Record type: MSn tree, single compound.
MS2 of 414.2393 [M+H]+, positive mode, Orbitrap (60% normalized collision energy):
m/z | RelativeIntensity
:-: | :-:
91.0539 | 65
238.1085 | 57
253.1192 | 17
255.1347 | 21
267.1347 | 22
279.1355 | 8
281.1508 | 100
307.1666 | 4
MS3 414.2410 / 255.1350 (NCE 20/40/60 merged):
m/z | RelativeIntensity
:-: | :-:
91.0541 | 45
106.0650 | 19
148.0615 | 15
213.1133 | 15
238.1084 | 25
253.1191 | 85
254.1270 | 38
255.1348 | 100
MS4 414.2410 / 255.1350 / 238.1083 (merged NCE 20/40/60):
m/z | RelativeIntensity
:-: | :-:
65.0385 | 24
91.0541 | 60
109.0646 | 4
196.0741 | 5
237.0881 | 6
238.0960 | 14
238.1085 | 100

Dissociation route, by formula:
C24H28N7+, minus C11H13N gives C13H15N6+, minus H3N gives C13H12N5+
formula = C24H27N7
smiles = Cc1ccc(Nc2nc(N3CCN(Cc4ccccc4)CC3)nc3c2cnn3C)cc1
